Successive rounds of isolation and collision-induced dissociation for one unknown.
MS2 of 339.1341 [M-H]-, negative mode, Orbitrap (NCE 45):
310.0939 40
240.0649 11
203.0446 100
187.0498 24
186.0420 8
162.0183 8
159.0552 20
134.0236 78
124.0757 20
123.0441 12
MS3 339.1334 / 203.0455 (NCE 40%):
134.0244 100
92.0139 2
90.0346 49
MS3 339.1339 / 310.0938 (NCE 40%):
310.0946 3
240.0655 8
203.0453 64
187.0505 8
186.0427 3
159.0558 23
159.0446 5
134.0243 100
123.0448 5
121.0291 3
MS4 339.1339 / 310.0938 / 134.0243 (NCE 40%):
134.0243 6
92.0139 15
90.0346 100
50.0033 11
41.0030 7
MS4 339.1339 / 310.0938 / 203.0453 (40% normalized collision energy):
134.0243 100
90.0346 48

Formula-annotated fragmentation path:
C19H19N2O4-, minus C9H12O gives C10H7N2O3-
C19H19N2O4-, minus C2H5 gives C17H14N2O4-, minus C7H7O gives C10H7N2O3-
{"formula": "C19H20N2O4", "smiles": "CCOc1ccc(-c2n[nH]c(C)c2Oc2cccc(OC)c2)c(O)c1"}
